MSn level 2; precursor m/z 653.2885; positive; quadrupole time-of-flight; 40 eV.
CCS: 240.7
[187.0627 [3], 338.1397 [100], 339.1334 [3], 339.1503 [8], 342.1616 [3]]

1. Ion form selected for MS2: [2M+Na]+
2. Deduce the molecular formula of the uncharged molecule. C16H18FN5O
3. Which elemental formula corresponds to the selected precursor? C32H36F2N10NaO2+
